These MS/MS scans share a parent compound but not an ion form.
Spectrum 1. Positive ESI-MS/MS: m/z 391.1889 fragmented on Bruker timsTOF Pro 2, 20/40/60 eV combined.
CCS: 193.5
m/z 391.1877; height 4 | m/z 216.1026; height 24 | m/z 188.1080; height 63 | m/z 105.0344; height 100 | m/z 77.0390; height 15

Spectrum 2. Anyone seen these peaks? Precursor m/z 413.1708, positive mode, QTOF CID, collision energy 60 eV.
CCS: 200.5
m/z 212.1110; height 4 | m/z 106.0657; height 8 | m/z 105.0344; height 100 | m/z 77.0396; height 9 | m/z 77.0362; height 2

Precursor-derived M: 390.1816 from 391.1889 as [M+H]+; 390.1816 from 413.1708 as [M+Na]+.
formula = C21H22N6O2
fragments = from the [M+H]+ precursor, 216.1026 C13H14NO2+, 188.1080 C12H14NO+, 105.0344 C7H5O+, 77.0390 C6H5+
smiles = CC1(C(=O)NCc2nnnn2-c2ccccc2)CCCN1C(=O)c1ccccc1
